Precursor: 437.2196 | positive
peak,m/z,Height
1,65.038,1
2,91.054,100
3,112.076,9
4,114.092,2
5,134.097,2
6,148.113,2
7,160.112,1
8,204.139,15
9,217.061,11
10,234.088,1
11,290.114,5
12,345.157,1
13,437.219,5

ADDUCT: [M+H]+
CANDIDATE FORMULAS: C24H28N4O4 (+2.9 ppm), C14H26F2N10O4 (+3.8 ppm), C21H32N4O4S (-4.8 ppm), C21H30ClFN6O (-7.0 ppm); 138 CHNOPSFCl formulas within 10 ppm
FORMULA: C24H28N4O4
FRAGMENTS: 290.114 C14H16N3O4+; 217.061 C11H9N2O3+; 204.139 C13H18NO+; 112.076 C6H10NO+; 91.054 C7H7+
SMILES: c1cccc(CN2CCCOC(CNC(=O)c3cccc(-c4nnc(COC)o4)c3)C2)c1
NAME: N-[(4-benzyl-1,4-oxazepan-2-yl)methyl]-3-[5-(methoxymethyl)-1,3,4-oxadiazol-2-yl]benzamide
INSTRUMENT: Bruker timsTOF Pro 2
COLLISION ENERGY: 40 eV
CCS: 205.7
